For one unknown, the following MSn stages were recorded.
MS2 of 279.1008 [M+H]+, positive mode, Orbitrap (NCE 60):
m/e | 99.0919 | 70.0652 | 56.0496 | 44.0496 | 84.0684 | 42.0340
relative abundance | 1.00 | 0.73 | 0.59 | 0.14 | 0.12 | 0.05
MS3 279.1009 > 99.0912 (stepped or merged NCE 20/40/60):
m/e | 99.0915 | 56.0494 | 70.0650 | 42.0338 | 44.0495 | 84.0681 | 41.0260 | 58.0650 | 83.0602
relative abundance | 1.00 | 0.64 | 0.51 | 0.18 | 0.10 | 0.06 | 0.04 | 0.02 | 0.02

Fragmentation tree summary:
C13H16ClN4O+ -(C8H5ClN2O)-> C5H11N2+
FORMULA	C13H15ClN4O
SMILES	O=c1nc(CN2CCNCC2)[nH]c2ccc(Cl)cc12
